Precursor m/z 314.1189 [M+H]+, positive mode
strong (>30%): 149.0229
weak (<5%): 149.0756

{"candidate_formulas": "C18H16FNO3 (+0.6 ppm), C10H20FN3O5S (+2.7 ppm), C13H17ClFN5O (+3.4 ppm), C13H20ClN5S (-3.7 ppm); 24 CHNOPSFCl formulas within 5 ppm", "formula": "C18H16FNO3", "groups": "amide; benzene ring; aryl fluoride", "smiles": "O=C(NCC1(c2ccc(F)cc2)CC1)c1ccc2c(c1)OCO2", "instrument": "Orbitrap ID-X", "collision_energy": "30% (normalized)"}
